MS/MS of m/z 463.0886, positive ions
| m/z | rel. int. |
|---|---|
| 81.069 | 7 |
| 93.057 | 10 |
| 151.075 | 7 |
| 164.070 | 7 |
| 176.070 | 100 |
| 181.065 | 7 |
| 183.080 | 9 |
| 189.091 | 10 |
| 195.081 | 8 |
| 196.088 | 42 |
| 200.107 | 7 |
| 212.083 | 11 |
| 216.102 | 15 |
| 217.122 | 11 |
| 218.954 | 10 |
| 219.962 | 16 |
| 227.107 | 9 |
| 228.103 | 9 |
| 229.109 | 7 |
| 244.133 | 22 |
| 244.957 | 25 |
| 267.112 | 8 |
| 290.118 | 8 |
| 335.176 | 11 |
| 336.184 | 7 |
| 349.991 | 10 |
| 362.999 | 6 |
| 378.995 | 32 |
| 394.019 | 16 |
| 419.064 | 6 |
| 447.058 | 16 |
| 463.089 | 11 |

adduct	[M+H]+
neutral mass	462.0804
formula	C21H23IN2O2
smiles	COc1cc2c(cc1OC)C(Nc1ccc(I)cc1)=NC1(CCCC1)C2
instrument	Orbitrap ID-X
collision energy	60% (normalized)
